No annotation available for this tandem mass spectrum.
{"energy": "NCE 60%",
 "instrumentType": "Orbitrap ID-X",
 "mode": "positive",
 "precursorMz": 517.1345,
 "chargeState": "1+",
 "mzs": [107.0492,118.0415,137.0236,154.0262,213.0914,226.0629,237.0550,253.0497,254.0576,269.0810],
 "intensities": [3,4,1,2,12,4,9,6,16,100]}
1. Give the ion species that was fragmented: [M+H]+
2. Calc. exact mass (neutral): 516.1268
3. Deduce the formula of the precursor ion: C25H25O12+
4. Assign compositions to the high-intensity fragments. 269.0810 C16H13O4+, 254.0576 C15H10O4+, 253.0497 C15H9O4+, 237.0550 C15H9O3+, 226.0629 C14H10O3+, 118.0415 C8H6O+
5. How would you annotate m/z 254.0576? C15H10O4+
6. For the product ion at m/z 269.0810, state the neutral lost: C9H12O8
7. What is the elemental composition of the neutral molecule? C25H24O12
8. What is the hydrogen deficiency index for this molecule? 14
9. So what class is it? Isoflavonoids / Isoflavonoid O-glycosides
10. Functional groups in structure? carboxylic acid; ester; alcohol; methoxy; glycoside; benzene ring
11. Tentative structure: COc1ccc(-c2coc3cc(OC4OC(COC(=O)CC(=O)O)C(O)C(O)C4O)ccc3c2=O)cc1
